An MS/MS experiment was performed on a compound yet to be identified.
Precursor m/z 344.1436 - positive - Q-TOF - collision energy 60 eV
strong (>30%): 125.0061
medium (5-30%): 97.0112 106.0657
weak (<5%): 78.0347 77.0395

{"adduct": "[M+H]+", "precursor_ion": "C18H22N3O2S+", "formula": "C18H21N3O2S", "rdbe": "10", "groups": "amide, pyridine, piperazine, thiophene", "smiles": "CCc1cccnc1C(=O)N1CCN(C(=O)c2ccc(C)s2)CC1", "name": "1-(3-ethylpyridine-2-carbonyl)-4-(5-methylthiophene-2-carbonyl)piperazine"}
